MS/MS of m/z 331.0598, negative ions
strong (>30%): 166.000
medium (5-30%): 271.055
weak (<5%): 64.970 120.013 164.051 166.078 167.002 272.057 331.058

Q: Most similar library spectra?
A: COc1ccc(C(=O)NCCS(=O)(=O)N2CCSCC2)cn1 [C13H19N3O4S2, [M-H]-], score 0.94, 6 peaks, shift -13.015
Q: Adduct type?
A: [M-H]-
Q: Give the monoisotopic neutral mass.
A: 332.0665
Q: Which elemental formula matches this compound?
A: C13H17FN2O3S2
Q: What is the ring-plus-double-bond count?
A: 6
Q: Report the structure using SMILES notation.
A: O=C(NCCS(=O)(=O)N1CCSCC1)c1ccc(F)cc1
Q: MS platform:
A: Bruker timsTOF Pro 2
Q: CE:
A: 20 eV
Q: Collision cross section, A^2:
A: 170.8
